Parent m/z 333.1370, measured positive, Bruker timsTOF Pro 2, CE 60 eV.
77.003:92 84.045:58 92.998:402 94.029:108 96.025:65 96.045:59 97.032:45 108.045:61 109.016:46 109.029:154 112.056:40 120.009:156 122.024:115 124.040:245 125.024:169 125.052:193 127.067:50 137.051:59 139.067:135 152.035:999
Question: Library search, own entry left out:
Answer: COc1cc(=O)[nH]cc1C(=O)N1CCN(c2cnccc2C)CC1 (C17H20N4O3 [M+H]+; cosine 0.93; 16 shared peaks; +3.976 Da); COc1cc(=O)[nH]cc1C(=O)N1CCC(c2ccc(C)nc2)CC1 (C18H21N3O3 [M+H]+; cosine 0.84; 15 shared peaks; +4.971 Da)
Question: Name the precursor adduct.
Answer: [M+H]+
Question: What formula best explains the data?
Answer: C16H17FN4O3
Question: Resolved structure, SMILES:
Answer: COc1cc(=O)[nH]cc1C(=O)N1CCN(c2cncc(F)c2)CC1
